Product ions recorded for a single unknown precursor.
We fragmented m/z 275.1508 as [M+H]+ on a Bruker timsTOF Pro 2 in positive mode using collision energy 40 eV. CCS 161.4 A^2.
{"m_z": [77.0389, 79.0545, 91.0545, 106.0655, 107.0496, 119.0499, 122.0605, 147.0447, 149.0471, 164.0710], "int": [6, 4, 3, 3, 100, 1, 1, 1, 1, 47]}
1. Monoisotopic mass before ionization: 274.1430
2. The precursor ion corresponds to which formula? C14H19N4O2+
3. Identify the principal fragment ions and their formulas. 164.0710 C9H10NO2+; 107.0496 C7H7O+; 77.0389 C6H5+
4. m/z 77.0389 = C6H5+
5. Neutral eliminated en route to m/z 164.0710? C5H9N3
6. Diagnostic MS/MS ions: 91.0545 = benzyl/tropylium; 77.0389 = phenyl
7. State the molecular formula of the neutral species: C14H18N4O2
8. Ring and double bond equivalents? 8
9. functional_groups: amide, secondary amine, benzene ring, pyrazole
10. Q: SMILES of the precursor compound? NC(=O)COc1cccc(CNCCn2cccn2)c1
